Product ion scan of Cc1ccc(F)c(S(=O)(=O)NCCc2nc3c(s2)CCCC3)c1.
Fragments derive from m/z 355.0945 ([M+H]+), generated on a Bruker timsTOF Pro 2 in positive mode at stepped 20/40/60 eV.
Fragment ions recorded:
Product m/z,relative abundance
109.045,17
138.038,10
152.053,7
153.061,14
154.069,18
166.069,47
173.007,10
355.096,100
